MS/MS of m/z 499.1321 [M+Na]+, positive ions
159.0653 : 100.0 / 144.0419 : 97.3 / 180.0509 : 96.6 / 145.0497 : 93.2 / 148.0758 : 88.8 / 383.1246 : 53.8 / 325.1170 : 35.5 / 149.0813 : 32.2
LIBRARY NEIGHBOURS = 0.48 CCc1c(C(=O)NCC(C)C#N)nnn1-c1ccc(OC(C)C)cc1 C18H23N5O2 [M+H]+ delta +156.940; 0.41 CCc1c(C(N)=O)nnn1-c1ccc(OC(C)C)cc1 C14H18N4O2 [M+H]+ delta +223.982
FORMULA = C22H24N2O10
CLASS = Carboxylic acids and derivatives / Tetracarboxylic acids and derivatives
SMILES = O=C(O)CN(CC(=O)O)c1ccccc1OCCOc1ccccc1N(CC(=O)O)CC(=O)O
NAME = BAPTA
INSTRUMENT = Orbitrap ID-X
COLLISION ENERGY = NCE 60%
